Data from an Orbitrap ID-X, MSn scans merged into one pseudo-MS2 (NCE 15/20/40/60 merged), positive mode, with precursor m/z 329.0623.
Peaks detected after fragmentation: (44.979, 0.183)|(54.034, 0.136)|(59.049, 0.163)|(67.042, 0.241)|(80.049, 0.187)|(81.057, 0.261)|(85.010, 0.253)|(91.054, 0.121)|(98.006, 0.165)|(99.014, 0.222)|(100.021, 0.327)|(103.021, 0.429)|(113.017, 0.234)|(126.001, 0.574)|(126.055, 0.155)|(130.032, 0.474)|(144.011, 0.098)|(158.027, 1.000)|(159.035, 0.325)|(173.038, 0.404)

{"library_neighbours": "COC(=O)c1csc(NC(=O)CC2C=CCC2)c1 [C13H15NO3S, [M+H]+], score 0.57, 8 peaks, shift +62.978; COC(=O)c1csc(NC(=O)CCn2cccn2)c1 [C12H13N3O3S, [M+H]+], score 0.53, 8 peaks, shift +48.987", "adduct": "[M+H]+", "formula": "C13H16N2O4S2", "fragments": "173.038 C6H9N2O2S+; 159.035 C6H9NO2S+; 158.027 C6H8NO2S+; 130.032 C5H8NOS+; 126.001 C5H4NOS+; 103.021 C4H7OS+; 100.021 C4H6NS+; 81.057 C5H7N+", "smiles": "O=S(=O)(NN=C1CSC(C(=O)OC)C1)c1ccc(C)cc1"}
